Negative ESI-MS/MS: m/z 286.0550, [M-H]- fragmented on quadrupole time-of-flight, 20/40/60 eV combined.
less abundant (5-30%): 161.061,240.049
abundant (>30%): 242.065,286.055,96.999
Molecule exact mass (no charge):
287.0616
Assign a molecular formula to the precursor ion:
C15H12NO3S-
Fragment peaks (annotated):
242.065 C14H12NOS-; 240.049 C14H10NOS-; 96.999 C4H3NS-
m/z 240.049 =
C14H10NOS-
Which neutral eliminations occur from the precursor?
CO2 (carbon dioxide) to 242.065; CH2O2 (formic acid (or H2O + CO)) to 240.049
What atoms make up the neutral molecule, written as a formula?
C15H13NO3S
double_bond_equivalents:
10
Structural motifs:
carboxylic acid, amide, benzene ring, thiophene
Assigned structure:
O=C(Nc1sccc1C(=O)O)c1ccc2c(c1)CCC2
